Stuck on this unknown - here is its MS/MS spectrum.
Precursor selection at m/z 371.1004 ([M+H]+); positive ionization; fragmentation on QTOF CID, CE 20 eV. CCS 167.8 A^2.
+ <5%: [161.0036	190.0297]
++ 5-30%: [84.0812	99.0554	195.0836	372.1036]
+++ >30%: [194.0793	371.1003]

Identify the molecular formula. C12H17F3N4O4S. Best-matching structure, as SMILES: Cc1onc(N)c1S(=O)(=O)NC1CCN(C(=O)CC(F)(F)F)CC1.
